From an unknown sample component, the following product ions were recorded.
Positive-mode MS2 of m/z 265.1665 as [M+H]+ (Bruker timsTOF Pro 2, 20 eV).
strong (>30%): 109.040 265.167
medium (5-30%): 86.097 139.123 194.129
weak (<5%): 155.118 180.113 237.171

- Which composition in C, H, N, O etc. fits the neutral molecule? C13H20N4O2
- rdbe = 6
- Groups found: amide, lactam, piperazine, pyrazole
- Compound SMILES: CC1C(C)N(C(=O)c2ccn(C)n2)C(C)C(=O)N1C
- What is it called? 1,3,5,6-tetramethyl-4-(1-methyl-1H-pyrazole-3-carbonyl)piperazin-2-one
